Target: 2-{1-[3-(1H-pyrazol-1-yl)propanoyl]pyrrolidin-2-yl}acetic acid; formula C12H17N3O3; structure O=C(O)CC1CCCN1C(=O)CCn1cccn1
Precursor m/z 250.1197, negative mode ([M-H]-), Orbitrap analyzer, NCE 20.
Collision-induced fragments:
intense (above 30% of base peak): m/z 67.030 [C3H3N2-],128.072 [C6H10NO2-],138.093 [C8H12NO-],182.083 [C9H12NO3-],206.130 [C11H16N3O-]
